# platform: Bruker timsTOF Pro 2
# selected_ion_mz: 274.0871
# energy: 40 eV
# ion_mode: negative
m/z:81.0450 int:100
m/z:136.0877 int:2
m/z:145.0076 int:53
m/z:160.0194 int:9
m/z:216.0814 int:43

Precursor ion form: [M-H]-. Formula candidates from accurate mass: C10H14F5NO2 (-0.3 ppm), C10H17N3O4S (+1.5 ppm), C8H19FNO6P (+3.5 ppm), C13H16F3NS (-4.3 ppm), C10H20ClF2NOS (+7.8 ppm); 33 CHNOPSFCl formulas within 10 ppm. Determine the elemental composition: C10H17N3O4S. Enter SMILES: S(=O)(=O)(c1ccnn1C)N(CC(=O)O)C(C)CC.
